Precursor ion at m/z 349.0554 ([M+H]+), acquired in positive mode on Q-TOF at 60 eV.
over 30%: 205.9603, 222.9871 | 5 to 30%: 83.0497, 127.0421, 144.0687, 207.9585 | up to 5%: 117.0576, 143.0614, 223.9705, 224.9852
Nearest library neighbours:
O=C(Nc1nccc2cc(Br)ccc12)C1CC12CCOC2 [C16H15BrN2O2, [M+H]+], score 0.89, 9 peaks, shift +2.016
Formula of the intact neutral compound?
C16H17BrN2O2
Key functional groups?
amide, benzene ring, pyridine, aryl bromide
Connectivity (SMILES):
O=C(CC1CCOCC1)Nc1nccc2cc(Br)ccc12
